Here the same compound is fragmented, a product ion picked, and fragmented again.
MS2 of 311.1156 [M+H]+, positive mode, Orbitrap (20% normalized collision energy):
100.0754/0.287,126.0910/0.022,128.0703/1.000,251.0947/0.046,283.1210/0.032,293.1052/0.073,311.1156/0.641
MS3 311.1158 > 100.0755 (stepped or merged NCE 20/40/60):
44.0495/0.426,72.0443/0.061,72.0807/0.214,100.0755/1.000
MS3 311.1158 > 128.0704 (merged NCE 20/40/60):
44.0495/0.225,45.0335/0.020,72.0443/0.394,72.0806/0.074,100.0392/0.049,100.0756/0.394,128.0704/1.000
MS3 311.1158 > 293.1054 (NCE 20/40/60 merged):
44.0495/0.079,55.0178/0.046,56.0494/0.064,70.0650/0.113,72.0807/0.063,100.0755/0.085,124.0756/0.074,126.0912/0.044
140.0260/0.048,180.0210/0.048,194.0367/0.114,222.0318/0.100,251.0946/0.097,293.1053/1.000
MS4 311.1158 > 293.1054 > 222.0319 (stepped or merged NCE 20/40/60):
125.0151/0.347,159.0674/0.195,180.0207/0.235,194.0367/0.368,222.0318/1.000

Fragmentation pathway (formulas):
C15H20ClN2O3+ -(C10H10ClNO2)-> C5H10NO+
C15H20ClN2O3+ -(C9H10ClNO)-> C6H10NO2+
C15H20ClN2O3+ -(H2O)-> C15H18ClN2O2+ -(C4H9N)-> C11H9ClNO2+
Q: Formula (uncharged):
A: C15H19ClN2O3
Q: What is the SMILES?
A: N(C(=O)CC1OCCN(CC)C1=O)c1ccc(C)c(Cl)c1
